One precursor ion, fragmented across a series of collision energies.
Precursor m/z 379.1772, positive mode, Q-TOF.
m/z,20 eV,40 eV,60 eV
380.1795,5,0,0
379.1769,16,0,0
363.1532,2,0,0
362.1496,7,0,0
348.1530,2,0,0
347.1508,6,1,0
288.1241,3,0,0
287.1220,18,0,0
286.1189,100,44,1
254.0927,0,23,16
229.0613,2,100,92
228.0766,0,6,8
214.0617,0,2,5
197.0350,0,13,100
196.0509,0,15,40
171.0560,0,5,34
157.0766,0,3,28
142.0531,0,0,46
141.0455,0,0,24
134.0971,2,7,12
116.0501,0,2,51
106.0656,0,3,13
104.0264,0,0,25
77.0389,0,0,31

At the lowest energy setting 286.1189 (C15H16N3O3+) is the base peak; at the highest, 197.0350 (C11H5N2O2+) is.
adduct: [M+H]+
formula: C21H22N4O3
smiles: COC(=O)c1cc(C(=O)NC(C)CNc2ccccc2)n(-c2ccccc2)n1
